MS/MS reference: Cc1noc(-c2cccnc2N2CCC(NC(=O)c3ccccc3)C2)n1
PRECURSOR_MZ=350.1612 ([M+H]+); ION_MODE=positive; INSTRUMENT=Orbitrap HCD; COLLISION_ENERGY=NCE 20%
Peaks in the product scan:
mz,intensity,formula
105.0335,8,C7H5O+
173.0712,4,C10H9N2O+
174.0913,3,C11H12NO+
189.0771,8,C9H9N4O+
229.1085,10,C12H13N4O+
247.1190,6,
350.1609,100,C19H20N5O2+
